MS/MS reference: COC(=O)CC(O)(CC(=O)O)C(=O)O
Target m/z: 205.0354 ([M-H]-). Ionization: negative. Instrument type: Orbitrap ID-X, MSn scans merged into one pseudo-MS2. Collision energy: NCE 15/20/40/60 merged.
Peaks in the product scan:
41.003;13 "C2HO-"
57.034;3 "C3H5O-"
67.019;51 "C4H3O-"
73.029;3 "C3H5O2-"
87.008;36 "C3H3O3-"
99.045;7 "C5H7O2-"
111.008;100 "C5H3O3-"
143.035;22 "C6H7O4-"
173.009;6 "C6H5O6-"
205.035;24 "C7H9O7-"
